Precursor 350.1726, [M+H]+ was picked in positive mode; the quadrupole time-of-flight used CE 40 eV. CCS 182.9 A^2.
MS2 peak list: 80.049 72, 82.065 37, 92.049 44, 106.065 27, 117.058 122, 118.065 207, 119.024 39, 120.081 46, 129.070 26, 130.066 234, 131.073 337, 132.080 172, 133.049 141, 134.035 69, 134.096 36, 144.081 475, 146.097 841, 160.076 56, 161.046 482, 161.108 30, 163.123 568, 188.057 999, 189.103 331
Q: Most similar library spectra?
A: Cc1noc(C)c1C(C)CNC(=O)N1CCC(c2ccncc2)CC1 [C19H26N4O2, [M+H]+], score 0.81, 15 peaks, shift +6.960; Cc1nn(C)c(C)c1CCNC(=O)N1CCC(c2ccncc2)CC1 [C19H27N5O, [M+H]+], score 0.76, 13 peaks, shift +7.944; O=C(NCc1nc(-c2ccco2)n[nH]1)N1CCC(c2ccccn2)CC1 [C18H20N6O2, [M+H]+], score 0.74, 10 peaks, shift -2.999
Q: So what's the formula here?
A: C18H19N7O
Q: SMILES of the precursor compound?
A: O=C(Nc1cccnc1-n1cncn1)N1CCC(c2ccncc2)CC1
